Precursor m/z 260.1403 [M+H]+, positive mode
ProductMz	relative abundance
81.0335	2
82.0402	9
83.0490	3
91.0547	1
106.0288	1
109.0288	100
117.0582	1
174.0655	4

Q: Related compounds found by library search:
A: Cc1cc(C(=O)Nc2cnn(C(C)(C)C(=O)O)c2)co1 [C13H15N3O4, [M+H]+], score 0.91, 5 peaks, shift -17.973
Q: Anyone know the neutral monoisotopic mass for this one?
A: 259.1321
Q: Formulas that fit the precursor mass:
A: C6H19ClFN7O (+2.5 ppm), C14H17N3O2 (+3.7 ppm), C11H21ClF3N (+6.0 ppm), C9H18ClN7 (+7.0 ppm); 13 CHNOPSFCl formulas within 10 ppm
Q: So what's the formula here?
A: C14H17N3O2
Q: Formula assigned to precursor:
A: C14H18N3O2+
Q: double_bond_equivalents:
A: 8
Q: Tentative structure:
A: Cc1occc1C(=O)Nc1ccnn1C1CCCC1
Q: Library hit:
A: N-(1-cyclopentyl-1H-pyrazol-5-yl)-2-methylfuran-3-carboxamide
Q: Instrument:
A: Bruker timsTOF Pro 2
Q: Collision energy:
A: 60 eV
Q: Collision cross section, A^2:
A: 161.8
